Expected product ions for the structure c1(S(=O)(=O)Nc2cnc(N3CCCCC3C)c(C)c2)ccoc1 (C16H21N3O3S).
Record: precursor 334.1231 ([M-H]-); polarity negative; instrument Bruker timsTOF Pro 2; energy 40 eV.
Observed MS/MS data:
129.9729, 6; 130.9806, 59 "C4H3O3S-"; 132.0566, 6 "C7H6N3-"; 159.0805, 6; 202.1352, 4 "C12H16N3-"
203.1426, 9; 232.1454, 51; 240.1502, 8; 251.0366, 46 "C10H9N3O3S-"; 264.0454, 5 "C11H10N3O3S-"
276.0447, 29 "C12H10N3O3S-"; 334.1228, 100 "C16H20N3O3S-"
